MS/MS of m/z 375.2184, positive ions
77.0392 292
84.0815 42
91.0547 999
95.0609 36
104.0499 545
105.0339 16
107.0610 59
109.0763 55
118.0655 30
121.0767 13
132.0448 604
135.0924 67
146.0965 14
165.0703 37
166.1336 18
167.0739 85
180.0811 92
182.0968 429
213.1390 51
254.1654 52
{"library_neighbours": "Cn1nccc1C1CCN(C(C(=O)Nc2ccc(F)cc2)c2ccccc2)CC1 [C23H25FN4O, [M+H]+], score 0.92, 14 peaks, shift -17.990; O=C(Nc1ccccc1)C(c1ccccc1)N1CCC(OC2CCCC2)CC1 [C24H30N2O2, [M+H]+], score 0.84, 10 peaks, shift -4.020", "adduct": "[M+H]+", "formula": "C23H26N4O", "precursor_ion": "C23H27N4O+", "fragments": "132.0448 C8H6NO+, 104.0499 C7H6N+, 91.0547 C7H7+", "smiles": "Cn1cc(C2CCN(C(C(=O)Nc3ccccc3)c3ccccc3)CC2)cn1", "instrument": "Bruker timsTOF Pro 2", "collision_energy": "60 eV", "ccs": "202.5"}
